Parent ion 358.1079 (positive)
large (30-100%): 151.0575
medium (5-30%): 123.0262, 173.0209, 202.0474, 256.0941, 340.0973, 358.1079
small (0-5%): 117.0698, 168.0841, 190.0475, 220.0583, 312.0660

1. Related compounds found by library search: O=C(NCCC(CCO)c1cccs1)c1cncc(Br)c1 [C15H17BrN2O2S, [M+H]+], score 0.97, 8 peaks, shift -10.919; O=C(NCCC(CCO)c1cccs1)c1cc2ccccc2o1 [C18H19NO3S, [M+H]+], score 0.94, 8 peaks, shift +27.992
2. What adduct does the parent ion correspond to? [M+H]+
3. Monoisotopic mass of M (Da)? 357.1010
4. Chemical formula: C17H18F3NO2S
5. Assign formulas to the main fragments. 340.0973 C17H17F3NOS+, 256.0941 C13H13F3NO+, 202.0474 C9H7F3NO+, 190.0475 C8H7F3NO+, 173.0209 C8H4F3O+, 151.0575 C9H11S+, 123.0262 C7H7S+
6. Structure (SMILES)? O=C(NCCC(CCO)c1ccsc1)c1cccc(C(F)(F)F)c1
7. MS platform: Orbitrap ID-X
8. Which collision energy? 20% (normalized)
